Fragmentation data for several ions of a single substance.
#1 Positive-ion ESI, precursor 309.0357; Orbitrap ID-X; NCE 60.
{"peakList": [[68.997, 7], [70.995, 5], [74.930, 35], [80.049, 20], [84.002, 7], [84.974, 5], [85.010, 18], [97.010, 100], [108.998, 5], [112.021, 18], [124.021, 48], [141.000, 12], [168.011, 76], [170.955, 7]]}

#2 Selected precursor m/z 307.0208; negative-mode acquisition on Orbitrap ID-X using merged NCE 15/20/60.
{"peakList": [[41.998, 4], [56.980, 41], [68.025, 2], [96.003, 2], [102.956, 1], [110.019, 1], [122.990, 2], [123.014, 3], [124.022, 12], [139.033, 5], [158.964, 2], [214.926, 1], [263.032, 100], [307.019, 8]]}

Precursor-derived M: 308.0284 from 309.0357 as [M+H]+; 308.0281 from 307.0208 as [M-H]-.
formula	C13H12N2O3S2
fragments	from the [M+H]+ precursor, 168.011 C7H6NO2S+; 124.021 C6H6NS+; 112.021 C5H6NS+; 97.010 C5H5S+; 85.010 C4H5S+
name	5-[N-(2-thienylacetyl)ethanehydrazonoyl]-2-thiophenecarboxylic acid
smiles	CC(=NNC(=O)Cc1cccs1)c1ccc(C(=O)O)s1
